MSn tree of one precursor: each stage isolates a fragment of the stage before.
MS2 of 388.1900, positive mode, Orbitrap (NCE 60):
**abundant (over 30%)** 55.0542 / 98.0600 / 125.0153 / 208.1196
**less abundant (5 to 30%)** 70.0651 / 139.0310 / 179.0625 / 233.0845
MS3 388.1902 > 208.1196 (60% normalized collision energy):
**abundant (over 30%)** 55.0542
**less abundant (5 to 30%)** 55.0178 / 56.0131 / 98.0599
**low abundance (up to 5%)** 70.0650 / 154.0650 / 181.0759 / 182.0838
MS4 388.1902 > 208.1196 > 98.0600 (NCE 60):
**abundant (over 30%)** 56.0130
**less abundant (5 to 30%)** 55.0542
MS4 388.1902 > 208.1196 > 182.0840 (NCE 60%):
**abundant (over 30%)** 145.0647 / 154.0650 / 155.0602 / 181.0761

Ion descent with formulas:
C20H27ClN5O+ -(C11H13Cl)-> C9H14N5O+ -(C4H6N4)-> C5H8NO+
adduct: [M+H]+
formula: C20H26ClN5O
smiles: Cn1c(C(=O)N2CCCC2)nnc1N1CCC(C)(c2cccc(Cl)c2)CC1
